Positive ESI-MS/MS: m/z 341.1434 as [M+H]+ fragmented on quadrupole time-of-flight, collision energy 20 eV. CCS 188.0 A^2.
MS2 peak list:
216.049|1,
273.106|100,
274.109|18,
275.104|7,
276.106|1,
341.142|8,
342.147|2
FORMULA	C18H20N4OS
NAME	2-benzyl-N-[1-(1H-imidazol-1-yl)propan-2-yl]-4-methyl-1,3-thiazole-5-carboxamide
SMILES	Cc1nc(Cc2ccccc2)sc1C(=O)NC(C)Cn1ccnc1
